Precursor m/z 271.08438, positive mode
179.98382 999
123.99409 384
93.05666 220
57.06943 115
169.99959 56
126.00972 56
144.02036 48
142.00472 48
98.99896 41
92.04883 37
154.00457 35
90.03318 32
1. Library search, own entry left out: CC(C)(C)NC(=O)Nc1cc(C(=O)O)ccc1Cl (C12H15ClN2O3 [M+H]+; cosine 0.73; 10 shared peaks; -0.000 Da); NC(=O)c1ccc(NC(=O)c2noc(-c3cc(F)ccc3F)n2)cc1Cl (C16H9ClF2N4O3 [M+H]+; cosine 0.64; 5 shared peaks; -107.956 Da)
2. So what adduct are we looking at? [M+H]+
3. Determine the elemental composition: C12H15ClN2O3
4. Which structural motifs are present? carboxylic acid, urea, benzene ring, aryl chloride
5. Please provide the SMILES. CC(C)(C)NC(=O)Nc1ccc(Cl)c(C(=O)O)c1
6. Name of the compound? 5-[(tert-butylcarbamoyl)amino]-2-chlorobenzoic acid
7. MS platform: Orbitrap ID-X
8. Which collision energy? 60% (normalized)
